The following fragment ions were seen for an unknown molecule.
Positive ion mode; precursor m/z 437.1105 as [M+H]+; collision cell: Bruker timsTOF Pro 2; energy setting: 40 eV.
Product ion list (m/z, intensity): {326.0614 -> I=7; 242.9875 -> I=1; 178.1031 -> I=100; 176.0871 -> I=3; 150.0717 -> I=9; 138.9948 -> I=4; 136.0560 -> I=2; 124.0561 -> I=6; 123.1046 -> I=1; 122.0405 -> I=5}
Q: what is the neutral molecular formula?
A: C21H22ClFN2O3S
Q: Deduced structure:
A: Clc1ccc(S(=O)(=O)C2(C(=O)NC3CCCN(c4ccccc4F)C3)CC2)cc1
